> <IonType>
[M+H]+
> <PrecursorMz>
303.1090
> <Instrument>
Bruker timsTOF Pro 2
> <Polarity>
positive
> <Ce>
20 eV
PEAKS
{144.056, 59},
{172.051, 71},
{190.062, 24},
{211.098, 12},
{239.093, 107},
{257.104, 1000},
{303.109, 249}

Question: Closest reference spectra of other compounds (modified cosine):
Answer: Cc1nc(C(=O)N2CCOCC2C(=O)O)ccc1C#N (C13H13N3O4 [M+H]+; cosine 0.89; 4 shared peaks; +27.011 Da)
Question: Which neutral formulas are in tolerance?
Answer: C14H14N4O4 (+0.7 ppm), C9H15ClN8O2 (+3.6 ppm), C9H23ClN4OS2 (+5.1 ppm), C9H20F2N4OS2 (-9.7 ppm); 46 CHNOPSFCl formulas within 10 ppm
Question: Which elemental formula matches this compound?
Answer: C14H14N4O4
Question: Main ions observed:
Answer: 257.104 C13H13N4O2+; 239.093 C13H11N4O+; 172.051 C9H6N3O+
Question: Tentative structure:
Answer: n1c(C(=O)NC2CCOC2C(=O)O)cccc1-n1cccn1
